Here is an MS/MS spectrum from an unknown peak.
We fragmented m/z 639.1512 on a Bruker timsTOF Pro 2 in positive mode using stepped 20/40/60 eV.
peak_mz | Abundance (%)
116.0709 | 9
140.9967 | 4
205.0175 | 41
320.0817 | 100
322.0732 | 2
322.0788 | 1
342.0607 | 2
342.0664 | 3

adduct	[2M+H]+
neutral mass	319.0724
precursor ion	C30H29Cl2N6O6+
fragments	116.0709 C5H10NO2+
formula	C15H14ClN3O3
rdbe	10
groups	carboxylic acid, amide, benzene ring, pyrrolidine, pyrazole, aryl chloride
smiles	O=C(O)C1CCN(C(=O)c2c[nH]nc2-c2cccc(Cl)c2)C1
name	1-[3-(3-chlorophenyl)-1H-pyrazole-4-carbonyl]pyrrolidine-3-carboxylic acid
